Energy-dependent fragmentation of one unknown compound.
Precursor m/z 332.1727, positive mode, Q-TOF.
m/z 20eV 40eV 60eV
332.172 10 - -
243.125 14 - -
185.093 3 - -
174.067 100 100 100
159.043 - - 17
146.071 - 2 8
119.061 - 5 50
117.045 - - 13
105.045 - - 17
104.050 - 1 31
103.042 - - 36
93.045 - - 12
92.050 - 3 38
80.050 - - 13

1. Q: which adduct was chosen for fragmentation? [M+H]+
2. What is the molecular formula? C16H21N5O3
3. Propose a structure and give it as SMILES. C(=O)(c1cnn(C)c1-n1cccc1)N1CCC(OC(=O)N(C)C)C1
